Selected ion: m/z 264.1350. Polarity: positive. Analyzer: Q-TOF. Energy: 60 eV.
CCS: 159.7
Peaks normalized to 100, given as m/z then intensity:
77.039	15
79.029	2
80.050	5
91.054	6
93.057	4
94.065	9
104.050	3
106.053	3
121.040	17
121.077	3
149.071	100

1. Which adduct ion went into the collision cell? [M+H]+
2. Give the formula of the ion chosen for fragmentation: C13H18N3O3+
3. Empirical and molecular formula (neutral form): C13H17N3O3
4. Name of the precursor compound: 1-(4,5,6,7-tetrahydro-1H-indazole-3-carbonyl)pyrrolidine-3-carboxylic acid
5. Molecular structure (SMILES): O=C(O)C1CCN(C(=O)c2n[nH]c3c2CCCC3)C1
